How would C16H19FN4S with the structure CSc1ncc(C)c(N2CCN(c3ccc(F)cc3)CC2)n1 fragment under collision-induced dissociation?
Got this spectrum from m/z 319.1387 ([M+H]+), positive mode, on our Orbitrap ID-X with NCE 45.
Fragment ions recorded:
mz,intensity,formula
136.056,4,C8H7FN+
136.087,9,C7H10N3+
138.071,13,C8H9FN+
139.032,4,C6H7N2S+
141.048,8,C6H9N2S+
155.064,3,
166.043,3,C7H8N3S+
167.051,2,C7H9N3S+
182.075,100,C8H12N3S+
208.090,14,C10H14N3S+
229.114,3,
319.139,23,C16H20FN4S+
